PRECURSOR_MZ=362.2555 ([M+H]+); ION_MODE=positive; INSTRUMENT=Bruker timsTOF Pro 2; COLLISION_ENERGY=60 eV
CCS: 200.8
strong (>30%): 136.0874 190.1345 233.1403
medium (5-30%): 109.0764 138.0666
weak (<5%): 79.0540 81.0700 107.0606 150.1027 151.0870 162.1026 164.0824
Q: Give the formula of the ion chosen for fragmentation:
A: C19H32N5O2+
Q: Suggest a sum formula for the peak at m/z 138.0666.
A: C6H8N3O+
Q: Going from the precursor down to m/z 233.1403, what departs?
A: C7H15NO
Q: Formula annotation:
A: C19H31N5O2
Q: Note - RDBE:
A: 7
Q: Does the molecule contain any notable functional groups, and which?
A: methoxy, aniline nitrogen, urea, piperidine, pyrimidine
Q: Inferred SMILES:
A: COCC1CCN(C(=O)NC2CCN(c3cc(C)nc(C)n3)CC2)CC1
